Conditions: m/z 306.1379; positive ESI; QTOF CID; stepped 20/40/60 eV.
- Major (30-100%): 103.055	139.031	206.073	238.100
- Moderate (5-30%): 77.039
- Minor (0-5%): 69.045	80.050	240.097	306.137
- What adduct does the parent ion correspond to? [M+H]+
- What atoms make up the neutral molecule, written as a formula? C16H20ClN3O
- Which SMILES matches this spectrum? COC1CC(c2ncc[nH]2)N(CCc2cccc(Cl)c2)C1
